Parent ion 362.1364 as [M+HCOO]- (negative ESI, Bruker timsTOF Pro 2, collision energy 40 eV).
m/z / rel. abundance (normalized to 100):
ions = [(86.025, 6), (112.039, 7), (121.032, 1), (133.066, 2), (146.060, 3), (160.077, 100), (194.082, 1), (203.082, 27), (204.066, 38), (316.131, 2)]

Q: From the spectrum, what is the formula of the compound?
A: C16H19N3O4
Q: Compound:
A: 4-[4-(cyclopropylcarbamoyl)benzoyl]morpholine-2-carboxamide
Q: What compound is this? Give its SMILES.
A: NC(=O)C1CN(C(=O)c2ccc(C(=O)NC3CC3)cc2)CCO1
